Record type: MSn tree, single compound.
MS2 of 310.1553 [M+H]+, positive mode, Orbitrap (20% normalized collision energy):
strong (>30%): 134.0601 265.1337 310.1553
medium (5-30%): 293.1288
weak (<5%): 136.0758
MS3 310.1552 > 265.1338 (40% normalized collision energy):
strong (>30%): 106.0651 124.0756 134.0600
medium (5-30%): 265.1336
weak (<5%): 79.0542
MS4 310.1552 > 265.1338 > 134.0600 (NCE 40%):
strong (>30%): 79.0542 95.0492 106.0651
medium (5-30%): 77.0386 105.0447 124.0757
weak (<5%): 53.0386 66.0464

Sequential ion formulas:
C18H20N3O2+ -(CH3NO)-> C17H17N2O+ -(C9H9N)-> C8H8NO+
1. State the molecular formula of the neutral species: C18H19N3O2
2. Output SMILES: c1ccc2c(c1)CN(C(=O)c1ccc(C)nc1C)C(C(N)=O)C2
